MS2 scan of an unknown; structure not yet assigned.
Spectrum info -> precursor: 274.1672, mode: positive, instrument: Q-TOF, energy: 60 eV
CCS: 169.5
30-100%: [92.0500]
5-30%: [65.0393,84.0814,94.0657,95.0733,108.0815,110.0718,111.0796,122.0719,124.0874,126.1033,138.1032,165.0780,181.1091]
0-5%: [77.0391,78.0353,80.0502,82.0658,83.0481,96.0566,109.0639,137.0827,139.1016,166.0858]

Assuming [M+H]+, what neutral mass results? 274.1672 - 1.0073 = 273.1599 Da.
Against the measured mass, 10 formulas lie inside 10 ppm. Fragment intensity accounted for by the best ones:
C11H20FN5O2 -0.7 ppm, 96%
C12H24N3O2P -2.5 ppm, 92%
C13H24ClN3O -3.2 ppm, 49%
C14H19N5O +3.5 ppm, 98%
C11H23N5OS -8.8 ppm, 97%
C14H19N5O is favoured by the fragmentation data (+3.5 ppm; RDBE 8).
Sub-formulas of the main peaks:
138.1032 C7H12N3+, loss of C7H8N2O
122.0719 C6H8N3+, loss of C8H12N2O
110.0718 C5H8N3+, loss of C9H12N2O
94.0657 C6H8N+, loss of C8H12N4O
92.0500 C6H6N+, loss of C8H14N4O
Everything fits Cc1cccc(C(=O)NCc2nnc(C(C)C)n2C)n1, a C14H19N5O molecule.
